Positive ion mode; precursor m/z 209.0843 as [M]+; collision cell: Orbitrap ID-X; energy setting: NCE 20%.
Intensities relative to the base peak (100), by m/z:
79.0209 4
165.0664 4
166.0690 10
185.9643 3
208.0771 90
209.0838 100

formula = C11H12FNO2
rdbe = 6
smiles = O=C(O)c1ccc(F)c(N2CCCC2)c1
